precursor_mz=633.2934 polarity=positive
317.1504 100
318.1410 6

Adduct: [2M+H]+
Formula: C17H20N2O4
Fragments: 317.1504 C17H21N2O4+
Rdbe: 9
Instrument: Bruker timsTOF Pro 2
Collision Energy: 20 eV
Ccs: 249.9
